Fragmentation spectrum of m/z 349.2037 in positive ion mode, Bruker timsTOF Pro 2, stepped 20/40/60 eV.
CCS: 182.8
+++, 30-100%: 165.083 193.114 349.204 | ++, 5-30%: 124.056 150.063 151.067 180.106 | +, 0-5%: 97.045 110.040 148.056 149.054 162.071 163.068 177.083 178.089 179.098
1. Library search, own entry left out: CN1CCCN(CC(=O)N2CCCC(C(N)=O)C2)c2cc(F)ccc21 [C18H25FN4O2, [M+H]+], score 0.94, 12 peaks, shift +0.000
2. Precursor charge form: [M+H]+
3. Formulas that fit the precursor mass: C19H29N2O2P (-0.7 ppm), C18H25FN4O2 (+0.8 ppm), C20H28O5 (+7.9 ppm); 32 CHNOPSFCl formulas within 10 ppm
4. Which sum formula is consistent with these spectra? C18H25FN4O2
5. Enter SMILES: CC(=O)N1CCN(C(=O)CN2CCCN(C)c3ccc(F)cc32)CC1
